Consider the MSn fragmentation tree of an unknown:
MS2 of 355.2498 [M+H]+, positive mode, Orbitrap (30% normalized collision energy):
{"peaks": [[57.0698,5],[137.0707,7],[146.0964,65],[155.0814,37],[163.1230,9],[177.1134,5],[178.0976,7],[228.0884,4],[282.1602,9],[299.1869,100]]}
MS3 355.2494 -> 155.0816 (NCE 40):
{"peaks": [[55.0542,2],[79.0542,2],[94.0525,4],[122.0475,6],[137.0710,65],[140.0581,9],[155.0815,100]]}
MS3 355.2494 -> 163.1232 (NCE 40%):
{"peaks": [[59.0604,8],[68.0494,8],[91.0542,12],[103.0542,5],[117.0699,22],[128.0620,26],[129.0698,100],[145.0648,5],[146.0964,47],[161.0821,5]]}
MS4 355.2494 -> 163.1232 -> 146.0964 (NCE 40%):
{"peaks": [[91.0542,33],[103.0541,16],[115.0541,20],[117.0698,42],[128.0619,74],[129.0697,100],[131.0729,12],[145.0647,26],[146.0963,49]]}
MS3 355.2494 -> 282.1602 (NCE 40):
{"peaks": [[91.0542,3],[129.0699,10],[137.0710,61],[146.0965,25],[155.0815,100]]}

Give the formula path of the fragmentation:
C21H31N4O+ -(C11H16N2O)-> C10H15N2+ -(H3N)-> C10H12N+
C21H31N4O+ -(C4H11N)-> C17H20N3O+
{"formula": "C21H30N4O", "smiles": "CC(C)c1cc(C(=O)N2CC(N)C(c3ccccc3)C2)nn1C(C)(C)C"}
